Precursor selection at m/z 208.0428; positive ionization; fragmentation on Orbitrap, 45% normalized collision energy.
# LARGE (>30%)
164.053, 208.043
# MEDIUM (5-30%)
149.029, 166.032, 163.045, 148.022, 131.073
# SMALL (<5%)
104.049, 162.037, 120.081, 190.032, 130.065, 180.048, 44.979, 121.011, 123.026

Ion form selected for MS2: [M+H]+. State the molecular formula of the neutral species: C10H9NO2S. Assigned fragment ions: 166.032 C8H8NOS+; 164.053 C9H10NS+; 149.029 C8H7NS+. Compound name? 4,6-dimethylthieno[2,3-b]pyridine-2-carboxylic acid. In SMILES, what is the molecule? n1c(C)cc(C)c2cc(C(=O)O)sc12.
